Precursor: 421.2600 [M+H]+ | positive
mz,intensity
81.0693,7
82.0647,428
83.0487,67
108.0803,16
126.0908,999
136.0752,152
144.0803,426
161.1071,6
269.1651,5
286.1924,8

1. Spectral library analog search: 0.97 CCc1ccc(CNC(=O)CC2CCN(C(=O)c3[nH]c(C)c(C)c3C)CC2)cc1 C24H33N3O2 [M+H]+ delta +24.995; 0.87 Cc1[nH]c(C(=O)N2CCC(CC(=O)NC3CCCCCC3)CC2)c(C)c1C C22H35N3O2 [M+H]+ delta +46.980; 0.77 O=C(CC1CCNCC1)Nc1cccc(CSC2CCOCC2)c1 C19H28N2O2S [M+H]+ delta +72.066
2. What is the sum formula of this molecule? C25H32N4O2
3. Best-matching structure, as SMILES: Cc1[nH]c(C(=O)N2CCC(CC(=O)NCCc3c[nH]c4ccccc34)CC2)c(C)c1C
4. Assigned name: N-[2-(1H-indol-3-yl)ethyl]-2-[1-(3,4,5-trimethyl-1H-pyrrole-2-carbonyl)piperidin-4-yl]acetamide
5. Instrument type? Orbitrap ID-X
6. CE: NCE 60
